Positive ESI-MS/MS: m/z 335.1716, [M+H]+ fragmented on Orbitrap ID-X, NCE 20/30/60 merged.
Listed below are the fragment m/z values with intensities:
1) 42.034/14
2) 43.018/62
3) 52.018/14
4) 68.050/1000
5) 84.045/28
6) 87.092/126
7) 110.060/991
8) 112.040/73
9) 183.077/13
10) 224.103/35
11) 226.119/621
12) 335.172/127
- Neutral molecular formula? C16H22N4O4
- In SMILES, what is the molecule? Cc1noc(C)c1CN1CCN(C(=O)CN2C(=O)CCC2=O)CC1
